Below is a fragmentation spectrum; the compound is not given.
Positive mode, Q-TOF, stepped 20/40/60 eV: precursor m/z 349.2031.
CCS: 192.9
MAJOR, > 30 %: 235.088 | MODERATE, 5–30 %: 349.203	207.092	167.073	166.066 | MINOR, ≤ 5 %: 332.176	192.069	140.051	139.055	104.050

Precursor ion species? [M+H]+. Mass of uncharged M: 348.1950. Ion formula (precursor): C21H25N4O+. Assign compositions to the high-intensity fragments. 235.088 C15H11N2O+, 207.092 C14H11N2+, 104.050 C7H6N+. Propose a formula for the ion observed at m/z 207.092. C14H11N2+. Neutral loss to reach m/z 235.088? C6H14N2. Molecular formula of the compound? C21H24N4O. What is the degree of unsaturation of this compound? 12. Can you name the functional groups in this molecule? amide; primary amine; benzene ring; piperidine; imidazole. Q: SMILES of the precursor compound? Cc1nc2cc(C(=O)N3CCCC(N)C3C)ccc2n1-c1ccccc1. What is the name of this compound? rac-(2R,3R)-2-methyl-1-(2-methyl-1-phenyl-1H-1,3-benzodiazole-5-carbonyl)piperidin-3-amine.
